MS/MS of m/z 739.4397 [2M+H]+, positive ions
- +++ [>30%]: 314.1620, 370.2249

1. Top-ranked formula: C20H27N5O2
2. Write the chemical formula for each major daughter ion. 370.2249 C20H28N5O2+; 314.1620 C16H20N5O2+
3. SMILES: CC(C)(C)n1cc(C(=O)Nc2ccc(C(=O)N3CCCCCC3)cc2)nn1
4. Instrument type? Bruker timsTOF Pro 2
5. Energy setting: 40 eV
6. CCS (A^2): 292.2
